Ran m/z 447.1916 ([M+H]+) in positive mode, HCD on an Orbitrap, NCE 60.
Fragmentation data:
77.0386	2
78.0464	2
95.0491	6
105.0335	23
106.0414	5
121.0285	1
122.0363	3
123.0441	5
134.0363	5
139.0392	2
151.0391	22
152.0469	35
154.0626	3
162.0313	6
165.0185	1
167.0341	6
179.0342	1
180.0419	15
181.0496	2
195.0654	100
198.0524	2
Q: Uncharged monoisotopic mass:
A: 446.1842
Q: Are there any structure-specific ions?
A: 105.0335 = benzoyl
Q: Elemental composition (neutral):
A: C26H26N2O5
Q: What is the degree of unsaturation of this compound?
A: 15
Q: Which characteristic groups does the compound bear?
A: amide; methoxy; benzene ring
Q: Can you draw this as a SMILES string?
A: COc1ccc(C(=O)Nc2ccc3c(c2)CN(C(=O)c2ccccc2)CC3)c(OC)c1OC
